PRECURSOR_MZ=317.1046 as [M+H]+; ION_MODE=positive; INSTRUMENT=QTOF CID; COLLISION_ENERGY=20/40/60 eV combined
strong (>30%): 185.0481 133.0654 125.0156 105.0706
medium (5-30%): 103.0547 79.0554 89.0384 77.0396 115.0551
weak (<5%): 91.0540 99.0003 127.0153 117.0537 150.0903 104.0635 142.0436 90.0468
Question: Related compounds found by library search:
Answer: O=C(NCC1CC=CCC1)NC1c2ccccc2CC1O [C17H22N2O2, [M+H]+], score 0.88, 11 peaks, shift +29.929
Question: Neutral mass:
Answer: 316.0979
Question: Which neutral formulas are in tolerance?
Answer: C9H21ClN4O4S (+0.4 ppm), C17H17ClN2O2 (-1.7 ppm), C10H13F5N4O2 (+4.6 ppm), C12H20ClF3N2S (-4.6 ppm), C10H16N6O4S (+6.2 ppm); 59 CHNOPSFCl formulas within 10 ppm
Question: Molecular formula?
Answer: C17H17ClN2O2
Question: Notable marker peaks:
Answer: 125.0156 = chlorobenzyl, 91.0540 = benzyl/tropylium, 77.0396 = phenyl
Question: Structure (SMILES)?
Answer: O=C(NCc1cccc(Cl)c1)NC1c2ccccc2CC1O
